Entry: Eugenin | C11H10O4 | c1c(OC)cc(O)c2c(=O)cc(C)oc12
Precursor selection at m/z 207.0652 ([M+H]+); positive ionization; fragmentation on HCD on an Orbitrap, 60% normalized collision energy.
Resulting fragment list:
67.0176 4
81.0333 2
118.0411 3 C8H6O+
135.0440 4 C8H7O2+
136.0518 4
141.0545 3
145.0284 2 C9H5O2+
146.0362 7 C9H6O2+
147.0439 3 C9H7O2+
163.0390 6 C9H7O3+
164.0467 100 C9H8O3+
167.0340 3
178.0263 3 C9H6O4+
192.0418 14 C10H8O4+
207.0654 12 C11H11O4+
